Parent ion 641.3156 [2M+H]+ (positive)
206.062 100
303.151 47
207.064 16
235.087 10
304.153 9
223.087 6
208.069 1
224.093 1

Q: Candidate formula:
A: C17H21FN2O3
Q: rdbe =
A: 8
Q: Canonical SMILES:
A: CC1(O)CCN(C(=O)c2cc(N3CCCC3=O)ccc2F)CC1
Q: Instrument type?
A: Bruker timsTOF Pro 2
Q: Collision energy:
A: 60 eV
Q: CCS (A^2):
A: 243.0
